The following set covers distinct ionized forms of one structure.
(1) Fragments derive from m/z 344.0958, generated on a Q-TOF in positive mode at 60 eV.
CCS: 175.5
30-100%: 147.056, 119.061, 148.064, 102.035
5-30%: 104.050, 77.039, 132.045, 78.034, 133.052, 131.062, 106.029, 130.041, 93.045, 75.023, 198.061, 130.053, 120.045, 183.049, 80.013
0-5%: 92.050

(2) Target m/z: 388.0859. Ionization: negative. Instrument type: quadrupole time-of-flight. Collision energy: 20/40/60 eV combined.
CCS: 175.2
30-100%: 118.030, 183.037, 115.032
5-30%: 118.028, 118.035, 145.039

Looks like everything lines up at 343.0885 from 344.0958 as [M+H]+, 343.0877 from 388.0859 as [M+HCOO]- neutral.
Question: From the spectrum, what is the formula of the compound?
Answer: C16H11F2N5O2
Question: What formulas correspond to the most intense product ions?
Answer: from the [M+HCOO]- precursor, 118.030 C7H4NO-
Question: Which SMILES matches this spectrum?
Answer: N#Cc1ccccc1OCc1nnnn1-c1ccc(OC(F)F)cc1
